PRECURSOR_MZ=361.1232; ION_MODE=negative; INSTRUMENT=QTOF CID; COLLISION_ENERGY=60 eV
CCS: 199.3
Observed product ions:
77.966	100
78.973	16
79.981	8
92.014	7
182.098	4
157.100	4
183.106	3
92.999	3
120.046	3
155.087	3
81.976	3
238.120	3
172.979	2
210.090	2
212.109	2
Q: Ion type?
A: [M-H]-
Q: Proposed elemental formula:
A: C18H22N2O4S
Q: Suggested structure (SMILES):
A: N(Cc1ccc(C(C)C)cc1)(C(=O)c1coc(S(N)(=O)=O)c1)C1CC1
